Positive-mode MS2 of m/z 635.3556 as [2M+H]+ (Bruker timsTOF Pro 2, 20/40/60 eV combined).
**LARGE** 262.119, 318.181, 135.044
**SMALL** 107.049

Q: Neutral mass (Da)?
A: 317.1739
Q: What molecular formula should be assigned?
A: C17H23N3O3
Q: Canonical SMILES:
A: CCCc1nnc(NCc2ccc(C(=O)OC(C)(C)C)cc2)o1
Q: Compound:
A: tert-butyl 4-{[(5-propyl-1,3,4-oxadiazol-2-yl)amino]methyl}benzoate
